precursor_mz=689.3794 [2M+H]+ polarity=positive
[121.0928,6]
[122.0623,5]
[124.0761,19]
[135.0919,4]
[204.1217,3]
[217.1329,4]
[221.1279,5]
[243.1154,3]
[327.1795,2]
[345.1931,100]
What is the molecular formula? C18H24N4O3. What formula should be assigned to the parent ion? C36H49N8O6+. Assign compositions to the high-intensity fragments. 345.1931 C18H25N4O3+; 221.1279 C12H17N2O2+; 124.0761 C7H10NO+. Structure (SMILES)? OC1(Cc2nc(C3CC3)no2)CCCN(Cc2cncc(OC)c2)C1. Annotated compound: 3-[(3-cyclopropyl-1,2,4-oxadiazol-5-yl)methyl]-1-[(5-methoxypyridin-3-yl)methyl]piperidin-3-ol. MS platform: Bruker timsTOF Pro 2. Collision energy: 20/40/60 eV combined. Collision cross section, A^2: 251.8.
